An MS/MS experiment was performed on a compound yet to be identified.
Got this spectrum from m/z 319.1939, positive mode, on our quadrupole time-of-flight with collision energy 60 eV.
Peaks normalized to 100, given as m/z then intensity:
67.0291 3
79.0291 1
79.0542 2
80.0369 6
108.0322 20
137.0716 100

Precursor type [M+H]+; M(neutral) = 319.1939 - 1.0073 = 318.1866 Da.
Formula: C17H23FN4O, +3.2 ppm, RDBE 8 (one of 18 candidates at 10 ppm).
Peak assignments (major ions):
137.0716 C7H9N2O+, loss of C10H15FN2
108.0322 C5H4N2O+, loss of C12H20FN2
80.0369 C4H4N2+, loss of C13H20FN2O
Substructure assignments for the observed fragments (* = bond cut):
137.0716 *C(=O)c1cc(CCC)[nH]n1
108.0322 *Cc1cc(C(*)=O)n[nH]1
80.0369 *Cc1cc(*)n[nH]1
Everything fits CCCc1cc(C(=O)NCC(c2cccc(F)c2)N(C)C)n[nH]1, a C17H23FN4O molecule.
